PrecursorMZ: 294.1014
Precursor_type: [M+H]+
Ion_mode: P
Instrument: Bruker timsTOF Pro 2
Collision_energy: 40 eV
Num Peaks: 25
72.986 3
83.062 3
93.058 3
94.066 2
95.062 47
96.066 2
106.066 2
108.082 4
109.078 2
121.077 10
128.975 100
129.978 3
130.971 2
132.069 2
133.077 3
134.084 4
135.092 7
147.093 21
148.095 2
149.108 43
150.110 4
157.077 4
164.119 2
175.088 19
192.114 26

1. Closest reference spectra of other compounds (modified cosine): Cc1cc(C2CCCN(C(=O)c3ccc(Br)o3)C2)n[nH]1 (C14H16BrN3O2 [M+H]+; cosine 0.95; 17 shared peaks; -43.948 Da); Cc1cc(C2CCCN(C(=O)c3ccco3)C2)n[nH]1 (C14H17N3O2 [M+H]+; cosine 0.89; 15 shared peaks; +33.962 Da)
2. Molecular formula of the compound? C14H16ClN3O2
3. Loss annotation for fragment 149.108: C5H4ClNO2
4. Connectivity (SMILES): Cc1cc(C2CCCN(C(=O)c3ccc(Cl)o3)C2)n[nH]1
